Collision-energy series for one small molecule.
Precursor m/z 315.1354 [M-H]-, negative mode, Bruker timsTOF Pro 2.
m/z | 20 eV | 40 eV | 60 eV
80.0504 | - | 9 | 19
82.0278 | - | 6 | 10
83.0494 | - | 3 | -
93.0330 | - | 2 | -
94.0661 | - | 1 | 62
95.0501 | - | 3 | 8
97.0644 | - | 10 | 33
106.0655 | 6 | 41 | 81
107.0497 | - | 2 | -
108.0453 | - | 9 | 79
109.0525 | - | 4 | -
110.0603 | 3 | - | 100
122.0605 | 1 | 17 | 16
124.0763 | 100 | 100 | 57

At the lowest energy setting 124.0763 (C7H10NO-) is the base peak; at the highest, 110.0603 (C6H8NO-) is.
Main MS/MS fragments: 124.0763 C7H10NO-, 122.0605 C7H8NO-, 110.0603 C6H8NO-, 108.0453 C6H6NO-, 106.0655 C7H8N-, 94.0661 C6H8N-, 80.0504 C5H6N-. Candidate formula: C17H20N2O4. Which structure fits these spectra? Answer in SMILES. C(c1ncc(C(C)C)o1)N1CCOc2ccccc2C1C(=O)O.
